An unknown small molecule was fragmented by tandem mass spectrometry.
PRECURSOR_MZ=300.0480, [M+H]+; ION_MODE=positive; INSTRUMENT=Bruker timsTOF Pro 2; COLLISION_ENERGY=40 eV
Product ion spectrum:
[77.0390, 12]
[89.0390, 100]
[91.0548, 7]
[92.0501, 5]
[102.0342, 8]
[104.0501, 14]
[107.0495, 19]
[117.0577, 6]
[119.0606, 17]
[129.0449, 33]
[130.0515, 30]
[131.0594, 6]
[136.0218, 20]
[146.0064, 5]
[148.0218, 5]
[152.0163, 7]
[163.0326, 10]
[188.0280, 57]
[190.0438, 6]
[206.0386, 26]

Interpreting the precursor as [M+H]+ gives M = 300.0480 - 1.0073, i.e. 299.0407 Da.
formula_candidates=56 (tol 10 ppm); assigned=C11H13N3O3S2; error=+3.0 ppm; rdbe=7
Assign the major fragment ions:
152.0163 C7H6NOS+, loss of C4H8N2O2S
107.0495 C7H7O+, loss of C4H7N3O2S2
91.0548 C7H7+, loss of C4H7N3O3S2; benzyl/tropylium
89.0390 C7H5+, loss of C4H9N3O3S2
77.0390 C6H5+, loss of C5H9N3O3S2; phenyl
Fragment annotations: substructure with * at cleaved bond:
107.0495 *OCc1cccc(*)c1
91.0548 *Cc1cccc(*)c1
89.0390 *Cc1cccc(*)c1
77.0390 *c1cccc(*)c1
Spectrum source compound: CCOCc1cccc(S(=O)(=O)Nc2nncs2)c1, C11H13N3O3S2.
